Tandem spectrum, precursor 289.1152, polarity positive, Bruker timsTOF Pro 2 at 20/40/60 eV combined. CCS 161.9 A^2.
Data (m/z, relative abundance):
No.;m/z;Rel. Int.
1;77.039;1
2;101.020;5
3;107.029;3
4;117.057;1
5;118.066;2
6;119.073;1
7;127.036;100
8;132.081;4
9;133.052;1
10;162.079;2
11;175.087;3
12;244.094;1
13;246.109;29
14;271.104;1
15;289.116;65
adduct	[M+H]+
neutral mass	288.1074
formula	C16H14F2N2O
groups	lactam; aniline nitrogen; benzene ring; aryl fluoride
smiles	O=C1NCCc2ccc(NCc3c(F)cccc3F)cc21
